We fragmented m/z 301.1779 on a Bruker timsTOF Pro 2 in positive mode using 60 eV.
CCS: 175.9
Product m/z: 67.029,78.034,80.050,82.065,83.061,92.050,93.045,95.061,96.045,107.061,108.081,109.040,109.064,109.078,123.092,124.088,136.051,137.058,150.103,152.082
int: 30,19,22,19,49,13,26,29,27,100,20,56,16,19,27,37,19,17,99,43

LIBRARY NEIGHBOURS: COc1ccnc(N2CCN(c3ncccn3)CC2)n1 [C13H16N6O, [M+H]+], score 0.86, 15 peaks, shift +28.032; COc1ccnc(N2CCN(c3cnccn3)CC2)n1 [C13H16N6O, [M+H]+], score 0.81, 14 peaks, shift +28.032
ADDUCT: [M+H]+
NEUTRAL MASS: 300.1699
CANDIDATE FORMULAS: C15H20N6O (+2.5 ppm), C13H25N4O2P (-3.0 ppm), C19H24O3 (-6.4 ppm), C14H27F3OS (-9.5 ppm); 22 CHNOPSFCl formulas within 10 ppm
FORMULA: C15H20N6O
GROUPS: methoxy, piperazine, pyrimidine
SMILES: COc1ccnc(N2CCN(c3nc(C)cc(C)n3)CC2)n1
